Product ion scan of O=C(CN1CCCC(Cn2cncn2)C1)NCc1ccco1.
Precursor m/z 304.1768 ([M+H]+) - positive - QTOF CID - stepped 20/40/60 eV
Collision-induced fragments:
Ion m/z            relative abundance ion
--------------------------------------------------------
67.0542            0.03               C5H7+
81.0337            0.54               C5H5O+
110.0971           0.19               C7H12N+
136.0878           0.10               C7H10N3+
153.1035           0.02               C8H13N2O+
179.1301           1.00               C9H15N4+
235.1442           0.12               C13H19N2O2+
304.1772           0.68               C15H22N5O2+
Ion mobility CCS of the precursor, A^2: 173.1
